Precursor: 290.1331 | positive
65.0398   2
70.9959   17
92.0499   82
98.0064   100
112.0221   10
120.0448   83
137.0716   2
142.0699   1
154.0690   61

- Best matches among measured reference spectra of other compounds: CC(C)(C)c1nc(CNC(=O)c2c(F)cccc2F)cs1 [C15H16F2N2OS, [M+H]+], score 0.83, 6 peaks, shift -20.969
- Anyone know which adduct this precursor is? [M+H]+
- Give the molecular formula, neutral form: C15H19N3OS
- Fragment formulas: 154.0690 C8H12NS+, 120.0448 C7H6NO+, 98.0064 C4H4NS+, 92.0499 C6H6N+
- Give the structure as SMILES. Cc1ccc(C(=O)NCc2csc(C(C)(C)C)n2)cn1
- Which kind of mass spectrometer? Bruker timsTOF Pro 2
- Collision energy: 40 eV
